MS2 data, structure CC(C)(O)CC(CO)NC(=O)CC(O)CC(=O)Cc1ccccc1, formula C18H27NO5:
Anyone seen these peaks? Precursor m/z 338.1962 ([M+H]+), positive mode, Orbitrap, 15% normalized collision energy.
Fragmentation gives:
Mass       height     assignment
================================
60.0444    9          C2H6NO+
81.0699    5          C6H9+
116.1071   4          C6H14NO+
134.1177   12         C6H16NO2+
187.0757   44         C12H11O2+
204.1023   46         C12H14NO2+
228.1023   4          C14H14NO2+
246.1129   4          C14H16NO3+
264.1234   3          C14H18NO4+
284.1651   3          C18H22NO2+
302.1757   100        C18H24NO3+
320.1862   74         C18H26NO4+
338.1966   12         C18H28NO5+
